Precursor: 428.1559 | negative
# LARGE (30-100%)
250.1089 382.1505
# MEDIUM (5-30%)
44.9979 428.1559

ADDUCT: [M+HCOO]-
NEUTRAL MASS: 383.1594
FORMULA: C19H21N5O4
FRAGMENTS: 382.1505 C19H20N5O4-
CLASS: Purine nucleosides
SMILES: OCC1OC(n2cnc3c(NC4CCc5ccccc54)ncnc32)C(O)C1O
INSTRUMENT: Orbitrap ID-X
COLLISION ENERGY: NCE 15
